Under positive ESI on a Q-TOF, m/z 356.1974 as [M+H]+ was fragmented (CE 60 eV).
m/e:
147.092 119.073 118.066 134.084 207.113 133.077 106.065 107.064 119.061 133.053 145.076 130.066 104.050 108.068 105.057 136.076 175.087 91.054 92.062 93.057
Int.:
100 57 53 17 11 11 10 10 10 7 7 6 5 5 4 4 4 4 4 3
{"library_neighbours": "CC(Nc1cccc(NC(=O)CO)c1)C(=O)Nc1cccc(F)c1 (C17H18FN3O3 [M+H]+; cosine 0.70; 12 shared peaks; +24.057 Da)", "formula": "C20H25N3O3", "smiles": "COCC(=O)Nc1ccc(NC(C)C(=O)Nc2cc(C)ccc2C)cc1", "name": "N-(2,5-dimethylphenyl)-2-{[4-(2-methoxyacetamido)phenyl]amino}propanamide"}
